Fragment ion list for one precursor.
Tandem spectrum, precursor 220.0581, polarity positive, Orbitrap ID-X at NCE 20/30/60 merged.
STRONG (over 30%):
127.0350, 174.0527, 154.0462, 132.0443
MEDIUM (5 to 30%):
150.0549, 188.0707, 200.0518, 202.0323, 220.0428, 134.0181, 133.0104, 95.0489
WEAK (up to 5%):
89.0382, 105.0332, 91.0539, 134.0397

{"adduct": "[M+H]+", "formula": "C9H8F3NO2", "groups": "carboxylic acid, aniline nitrogen, benzene ring, trifluoromethyl", "smiles": "O=C(O)CNc1ccccc1C(F)(F)F"}
